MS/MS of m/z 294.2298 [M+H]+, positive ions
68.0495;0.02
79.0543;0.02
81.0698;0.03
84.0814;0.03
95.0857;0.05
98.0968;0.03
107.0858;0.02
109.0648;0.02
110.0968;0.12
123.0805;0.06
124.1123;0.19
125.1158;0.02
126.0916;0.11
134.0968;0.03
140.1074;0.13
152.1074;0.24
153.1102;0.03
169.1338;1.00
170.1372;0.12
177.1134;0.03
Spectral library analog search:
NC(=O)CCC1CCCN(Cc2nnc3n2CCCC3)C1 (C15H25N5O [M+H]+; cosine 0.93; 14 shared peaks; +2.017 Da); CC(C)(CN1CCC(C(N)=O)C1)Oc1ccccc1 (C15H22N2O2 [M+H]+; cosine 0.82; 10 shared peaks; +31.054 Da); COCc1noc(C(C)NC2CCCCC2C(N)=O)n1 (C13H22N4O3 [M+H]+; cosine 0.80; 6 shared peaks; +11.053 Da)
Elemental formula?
C15H27N5O
What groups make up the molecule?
amide; tertiary amine
Connectivity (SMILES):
c1(CN2CCCC(CC(N)=O)CC2)ncnn1C(C)(C)C
Instrument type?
Bruker timsTOF Pro 2
CE:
40 eV
Collision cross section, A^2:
171.0
